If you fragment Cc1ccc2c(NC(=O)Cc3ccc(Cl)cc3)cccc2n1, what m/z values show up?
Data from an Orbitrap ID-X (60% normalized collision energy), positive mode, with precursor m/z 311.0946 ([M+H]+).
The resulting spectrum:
125.0150;7 = C7H6Cl+
131.0727;4
142.0649;3 = C10H8N+
144.0680;2 = C9H8N2+
158.0837;28 = C10H10N2+
159.0914;100 = C10H11N2+
160.0755;15
185.0709;9 = C11H9N2O+
311.0952;2 = C18H16ClN2O+
